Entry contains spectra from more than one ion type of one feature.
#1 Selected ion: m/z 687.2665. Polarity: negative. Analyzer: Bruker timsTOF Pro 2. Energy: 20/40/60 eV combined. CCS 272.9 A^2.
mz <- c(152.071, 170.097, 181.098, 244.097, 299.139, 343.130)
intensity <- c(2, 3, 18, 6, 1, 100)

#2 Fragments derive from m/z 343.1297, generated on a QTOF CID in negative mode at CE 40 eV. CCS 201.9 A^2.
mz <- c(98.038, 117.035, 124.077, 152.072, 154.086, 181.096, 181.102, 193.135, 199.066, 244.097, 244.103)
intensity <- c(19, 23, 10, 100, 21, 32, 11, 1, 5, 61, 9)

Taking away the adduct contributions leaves 344.1369 from 687.2665 as [2M-H]-; 344.1370 from 343.1297 as [M-H]-.
formula: C18H20N2O5
fragments: from the [M-H]- precursor, 244.097 C14H14NO3-, 154.086 C8H12NO2-, 152.072 C8H10NO2-, 124.077 C7H10NO-, 117.035 C8H5O-
name: 4-({[4-(3-methyl-1,2-oxazol-5-yl)oxan-4-yl]carbamoyl}methyl)benzoic acid
smiles: Cc1cc(C2(NC(=O)Cc3ccc(C(=O)O)cc3)CCOCC2)on1
